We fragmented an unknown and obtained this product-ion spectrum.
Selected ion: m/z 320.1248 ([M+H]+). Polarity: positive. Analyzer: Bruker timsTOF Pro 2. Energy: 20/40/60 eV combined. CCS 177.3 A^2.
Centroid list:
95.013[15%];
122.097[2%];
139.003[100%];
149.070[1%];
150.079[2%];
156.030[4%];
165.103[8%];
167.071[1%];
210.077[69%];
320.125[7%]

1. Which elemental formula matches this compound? C15H17N3O5
2. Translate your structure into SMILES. CC(C)C(NC(=O)c1ccc(C(=O)O)o1)c1nc(C2CC2)no1
